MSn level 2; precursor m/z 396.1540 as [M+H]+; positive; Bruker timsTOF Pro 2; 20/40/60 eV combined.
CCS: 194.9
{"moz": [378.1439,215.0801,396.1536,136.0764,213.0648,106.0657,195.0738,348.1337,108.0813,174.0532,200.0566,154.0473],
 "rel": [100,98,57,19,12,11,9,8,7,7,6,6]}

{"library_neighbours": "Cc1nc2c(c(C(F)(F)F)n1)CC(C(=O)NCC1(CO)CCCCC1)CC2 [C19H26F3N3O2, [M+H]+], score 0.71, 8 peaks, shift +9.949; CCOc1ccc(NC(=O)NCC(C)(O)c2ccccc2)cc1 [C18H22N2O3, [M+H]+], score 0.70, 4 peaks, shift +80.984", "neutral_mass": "395.1457", "formula": "C19H20F3N3O3", "precursor_ion": "C19H21F3N3O3+", "neutral_losses": "H2O (water) to 378.1439", "rdbe": "10", "groups": "amide; alcohol; methoxy; benzene ring; pyrimidine; trifluoromethyl", "smiles": "COc1ccc(NC(=O)C2CCc3nc(C)nc(C(F)(F)F)c3C2)cc1CO"}
